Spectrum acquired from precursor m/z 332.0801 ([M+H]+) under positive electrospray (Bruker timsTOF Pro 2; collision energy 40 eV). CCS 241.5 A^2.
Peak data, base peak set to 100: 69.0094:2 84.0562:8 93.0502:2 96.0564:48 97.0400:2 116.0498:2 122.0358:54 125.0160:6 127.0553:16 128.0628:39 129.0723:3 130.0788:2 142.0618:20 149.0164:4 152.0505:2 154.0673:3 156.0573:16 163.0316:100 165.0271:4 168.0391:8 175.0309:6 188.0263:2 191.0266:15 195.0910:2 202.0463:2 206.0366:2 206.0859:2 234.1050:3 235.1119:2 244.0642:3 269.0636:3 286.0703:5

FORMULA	C16H14ClN3O3
SMILES	O=C(O)Cn1ccc(NC(=O)C2C3Cc4cc(Cl)ccc4C32)n1
